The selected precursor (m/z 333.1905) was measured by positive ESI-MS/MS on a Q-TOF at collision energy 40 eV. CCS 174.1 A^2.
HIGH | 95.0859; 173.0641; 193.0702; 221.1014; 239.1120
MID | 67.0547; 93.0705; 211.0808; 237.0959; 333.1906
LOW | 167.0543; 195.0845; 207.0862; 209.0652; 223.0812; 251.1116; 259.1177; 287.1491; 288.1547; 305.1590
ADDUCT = [M+H]+
NEUTRAL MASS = 332.1824
PRECURSOR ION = C15H24F3N4O+
FRAGMENTS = 239.1120 C8H14F3N4O+; 193.0702 C6H8F3N4+; 95.0859 C7H11+
FORMULA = C15H23F3N4O
RDBE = 5
GROUPS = aniline nitrogen; morpholine; trifluoromethyl
SMILES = CCn1c(CC(F)(F)F)nnc1N1CCOC2(CCCCC2)C1
